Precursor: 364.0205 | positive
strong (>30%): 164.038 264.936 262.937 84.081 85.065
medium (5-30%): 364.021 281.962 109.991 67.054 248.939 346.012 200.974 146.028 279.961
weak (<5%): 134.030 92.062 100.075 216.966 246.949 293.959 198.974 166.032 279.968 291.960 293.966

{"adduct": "[M+H]+", "neutral_mass": "363.0140", "formula": "C13H18BrNO4S", "fragments": "346.012 C13H17BrNO3S+, 281.962 C11H9BrNOS+, 262.937 C8H8BrO3S+, 164.038 C5H10NO3S+, 146.028 C5H8NO2S+, 85.065 C5H9O+, 84.081 C5H10N+, 67.054 C5H7+", "groups": "methoxy, sulfonamide, benzene ring, aryl bromide", "smiles": "c1(OC)cc(C)c(Br)cc1S(=O)(=O)NCC1CCCO1", "instrument": "Bruker timsTOF Pro 2", "collision_energy": "20 eV", "ccs": "170.8"}
